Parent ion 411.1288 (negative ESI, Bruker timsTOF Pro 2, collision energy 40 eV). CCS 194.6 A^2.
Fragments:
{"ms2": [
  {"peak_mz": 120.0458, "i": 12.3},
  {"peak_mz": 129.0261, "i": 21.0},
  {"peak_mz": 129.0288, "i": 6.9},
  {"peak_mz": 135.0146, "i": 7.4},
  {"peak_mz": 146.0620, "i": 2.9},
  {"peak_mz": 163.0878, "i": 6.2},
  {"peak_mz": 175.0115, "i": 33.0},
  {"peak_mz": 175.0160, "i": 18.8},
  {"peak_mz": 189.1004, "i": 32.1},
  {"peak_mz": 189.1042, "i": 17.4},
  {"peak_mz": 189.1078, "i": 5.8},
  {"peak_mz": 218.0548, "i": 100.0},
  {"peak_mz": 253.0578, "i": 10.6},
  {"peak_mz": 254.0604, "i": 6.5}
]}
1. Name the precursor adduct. [M+HCOO]-
2. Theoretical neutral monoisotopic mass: 366.1304
3. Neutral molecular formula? C17H17F3N4O2
4. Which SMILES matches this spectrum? O=C(Cn1ccc(C(F)(F)F)n1)N1CCN(C(=O)c2ccccc2)CC1
